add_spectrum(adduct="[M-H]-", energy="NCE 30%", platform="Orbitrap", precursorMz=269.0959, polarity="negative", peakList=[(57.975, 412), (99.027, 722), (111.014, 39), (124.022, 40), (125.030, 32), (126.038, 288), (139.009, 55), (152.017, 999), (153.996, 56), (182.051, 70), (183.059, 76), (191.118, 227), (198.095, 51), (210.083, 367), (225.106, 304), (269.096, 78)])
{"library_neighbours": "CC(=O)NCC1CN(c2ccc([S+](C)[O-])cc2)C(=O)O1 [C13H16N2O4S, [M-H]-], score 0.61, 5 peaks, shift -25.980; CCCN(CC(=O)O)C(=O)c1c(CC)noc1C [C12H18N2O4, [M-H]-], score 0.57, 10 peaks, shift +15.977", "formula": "C12H18N2O3S", "fragments": "225.106 C11H17N2OS-, 210.083 C10H14N2OS-, 183.059 C8H11N2OS-, 182.051 C8H10N2OS-, 152.017 C7H6NOS-, 139.009 C6H5NOS-, 126.038 C6H8NS-, 124.022 C6H6NS-", "neutral_losses": "CO2 (carbon dioxide) to 225.106", "groups": "carboxylic acid, amide, thiazole", "smiles": "CCCN(CC(=O)O)C(=O)c1ncsc1C(C)C"}
